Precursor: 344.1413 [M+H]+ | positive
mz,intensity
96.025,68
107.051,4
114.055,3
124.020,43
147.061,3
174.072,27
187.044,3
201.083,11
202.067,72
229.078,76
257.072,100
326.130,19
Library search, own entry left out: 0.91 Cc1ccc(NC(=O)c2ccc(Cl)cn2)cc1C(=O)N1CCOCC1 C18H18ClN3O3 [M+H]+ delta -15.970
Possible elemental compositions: C10H20ClF2N7O2 (+1.5 ppm), C18H18FN3O3 (+2.3 ppm), C13H19ClFN7O (+4.8 ppm), C12H19FN7O2P (+5.4 ppm); 59 CHNOPSFCl formulas within 10 ppm
Neutral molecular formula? C18H18FN3O3
What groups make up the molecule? amide, benzene ring, pyridine, morpholine, aryl fluoride
Inferred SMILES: Cc1ccc(NC(=O)c2ccc(F)cn2)cc1C(=O)N1CCOCC1
Instrument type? Bruker timsTOF Pro 2
Which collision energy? 40 eV
CCS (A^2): 183.1
